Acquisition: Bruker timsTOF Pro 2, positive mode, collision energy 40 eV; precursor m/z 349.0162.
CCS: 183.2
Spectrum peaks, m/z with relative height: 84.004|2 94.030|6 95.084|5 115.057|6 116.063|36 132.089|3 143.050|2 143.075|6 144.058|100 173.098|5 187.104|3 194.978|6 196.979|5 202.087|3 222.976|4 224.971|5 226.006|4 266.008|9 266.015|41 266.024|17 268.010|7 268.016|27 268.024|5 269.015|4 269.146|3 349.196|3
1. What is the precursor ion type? [M+Na]+
2. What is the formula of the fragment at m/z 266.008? C11H11BrN2O+
3. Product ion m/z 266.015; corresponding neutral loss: C3HNO2
4. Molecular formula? C13H15BrN2O3
5. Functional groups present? amide, carbamate, benzene ring, aryl bromide
6. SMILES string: NC(=O)OCCNC(=O)C1CC1c1cccc(Br)c1
